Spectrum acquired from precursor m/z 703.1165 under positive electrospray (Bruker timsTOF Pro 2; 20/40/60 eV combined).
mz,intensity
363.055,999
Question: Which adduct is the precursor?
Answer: [2M+Na]+
Question: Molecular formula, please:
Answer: C15H17ClN2O3S
